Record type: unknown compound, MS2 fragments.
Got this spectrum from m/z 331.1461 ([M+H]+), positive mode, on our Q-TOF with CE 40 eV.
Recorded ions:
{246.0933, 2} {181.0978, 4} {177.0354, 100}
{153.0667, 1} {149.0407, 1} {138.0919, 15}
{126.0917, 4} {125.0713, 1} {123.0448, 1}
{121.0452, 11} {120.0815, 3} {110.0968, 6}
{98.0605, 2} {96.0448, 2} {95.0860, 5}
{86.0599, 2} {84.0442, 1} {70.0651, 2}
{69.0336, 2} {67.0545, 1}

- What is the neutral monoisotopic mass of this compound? 330.1380
- Looking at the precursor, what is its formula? C18H20FN2O3+
- List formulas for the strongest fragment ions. 177.0354 C10H6FO2+, 121.0452 C8H6F+, 110.0968 C7H12N+
- Assignment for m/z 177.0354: C10H6FO2+
- If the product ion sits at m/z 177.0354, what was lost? C8H14N2O
- Characteristic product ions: 70.0651 = pyrrolinium (proline/pyrrolidine immonium)
- Assigned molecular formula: C18H19FN2O3
- Count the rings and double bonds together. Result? 10
- Anyone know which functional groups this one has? amide; lactam; benzene ring; pyrrolidine; furan; aryl fluoride
- Compound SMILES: O=C(c1cc2c(C)ccc(F)c2o1)N1CCC(N2CCCC2=O)C1
- Name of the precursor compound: 1'-(7-fluoro-4-methyl-1-benzofuran-2-carbonyl)-[1,3'-bipyrrolidin]-2-one
